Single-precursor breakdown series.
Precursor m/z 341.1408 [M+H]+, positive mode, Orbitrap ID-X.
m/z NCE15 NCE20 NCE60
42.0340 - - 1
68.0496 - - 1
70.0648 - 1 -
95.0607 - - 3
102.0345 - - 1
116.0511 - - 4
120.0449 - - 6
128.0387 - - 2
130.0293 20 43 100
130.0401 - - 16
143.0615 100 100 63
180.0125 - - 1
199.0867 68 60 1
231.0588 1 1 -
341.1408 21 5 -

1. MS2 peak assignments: 199.0867 C12H11N2O+; 143.0615 C6H8FN2O+
2. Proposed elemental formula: C18H17FN4O2
3. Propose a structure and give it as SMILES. CCc1ncnc(OC2CCN(C(=O)c3cccc(C#N)c3)C2)c1F
